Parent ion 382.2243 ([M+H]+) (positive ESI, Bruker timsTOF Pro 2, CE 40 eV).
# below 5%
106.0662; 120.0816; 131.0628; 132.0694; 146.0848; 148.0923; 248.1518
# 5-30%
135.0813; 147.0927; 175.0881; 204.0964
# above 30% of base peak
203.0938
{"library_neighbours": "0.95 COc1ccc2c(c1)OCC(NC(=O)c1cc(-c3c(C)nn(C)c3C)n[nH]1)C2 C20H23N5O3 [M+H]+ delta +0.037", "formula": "C21H27N5O2", "smiles": "CCN(C(=O)c1cc(-c2c(C)nn(C)c2C)n[nH]1)C(C)c1cccc(OC)c1"}
